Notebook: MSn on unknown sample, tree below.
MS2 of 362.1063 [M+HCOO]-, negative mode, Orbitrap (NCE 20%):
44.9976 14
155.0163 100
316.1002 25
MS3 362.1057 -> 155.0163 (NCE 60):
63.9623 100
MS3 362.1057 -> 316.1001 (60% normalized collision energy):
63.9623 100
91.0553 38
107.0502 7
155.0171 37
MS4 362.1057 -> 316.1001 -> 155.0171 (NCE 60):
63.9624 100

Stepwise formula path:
C18H20NO5S- -(C11H13NO3)-> C7H7O2S-
C18H20NO5S- -(CH2O2)-> C17H18NO3S- -(C10H11NO)-> C7H7O2S-
formula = C17H19NO3S
name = N-phenyl-4-tosylbutanamide
smiles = Cc1ccc(S(=O)(=O)CCCC(=O)Nc2ccccc2)cc1
